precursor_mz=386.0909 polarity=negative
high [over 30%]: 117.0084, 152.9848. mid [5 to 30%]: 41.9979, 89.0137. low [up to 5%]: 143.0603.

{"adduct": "[M-H]-", "formula": "C19H18ClN3O4", "fragments": "41.9979 CNO-", "diagnostic_ions": "41.9979 = cyanate", "rdbe": "12", "smiles": "O=C1Nc2nc(Cl)ccc2C2(CCN(C(=O)OCc3ccccc3)CC2)O1", "instrument": "Orbitrap ID-X", "collision_energy": "60% (normalized)"}
